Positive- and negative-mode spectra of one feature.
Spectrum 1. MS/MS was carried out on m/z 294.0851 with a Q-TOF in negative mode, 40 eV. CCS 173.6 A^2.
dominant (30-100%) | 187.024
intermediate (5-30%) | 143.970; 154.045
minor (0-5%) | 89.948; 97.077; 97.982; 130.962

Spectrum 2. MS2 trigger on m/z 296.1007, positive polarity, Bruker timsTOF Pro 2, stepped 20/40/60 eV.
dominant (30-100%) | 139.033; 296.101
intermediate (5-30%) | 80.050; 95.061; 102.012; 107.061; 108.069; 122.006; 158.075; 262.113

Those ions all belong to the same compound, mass 295.0924 from 294.0851 as [M-H]-, 295.0934 from 296.1007 as [M+H]+.
FORMULA	C12H17N5S2
FRAGMENTS	from the [M-H]- precursor, 187.024 C6H9N3S2-; 154.045 C6H8N3S-; 143.970 C3H2N3S2-; 130.962 C2HN3S2-
SMILES	CC(C)CNc1nnc(SCc2cccc(N)n2)s1
